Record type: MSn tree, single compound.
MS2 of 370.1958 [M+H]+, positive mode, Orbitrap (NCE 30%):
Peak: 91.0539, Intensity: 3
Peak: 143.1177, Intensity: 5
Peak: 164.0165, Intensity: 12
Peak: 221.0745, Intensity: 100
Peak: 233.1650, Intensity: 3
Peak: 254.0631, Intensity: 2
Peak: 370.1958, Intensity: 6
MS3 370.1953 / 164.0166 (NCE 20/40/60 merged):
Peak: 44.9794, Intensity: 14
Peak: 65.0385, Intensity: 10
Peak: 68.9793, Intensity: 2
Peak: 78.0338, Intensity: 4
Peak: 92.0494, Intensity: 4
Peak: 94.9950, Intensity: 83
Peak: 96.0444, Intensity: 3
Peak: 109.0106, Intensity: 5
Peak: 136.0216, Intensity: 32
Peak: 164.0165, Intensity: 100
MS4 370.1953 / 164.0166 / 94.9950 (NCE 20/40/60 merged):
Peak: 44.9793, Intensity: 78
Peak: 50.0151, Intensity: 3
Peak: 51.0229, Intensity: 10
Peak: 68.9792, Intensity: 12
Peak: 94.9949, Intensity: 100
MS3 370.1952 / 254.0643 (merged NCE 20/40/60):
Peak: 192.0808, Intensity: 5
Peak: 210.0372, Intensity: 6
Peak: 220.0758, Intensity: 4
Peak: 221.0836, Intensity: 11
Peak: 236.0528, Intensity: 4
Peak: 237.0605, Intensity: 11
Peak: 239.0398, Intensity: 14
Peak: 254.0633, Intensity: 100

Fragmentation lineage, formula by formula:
C21H28N3OS+, minus C13H22N2 gives C8H6NOS+
Neutral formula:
C21H27N3OS
Structure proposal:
c1ccccc1CN(CCCNC(=O)c1cc2sccc2n1C)C(C)C
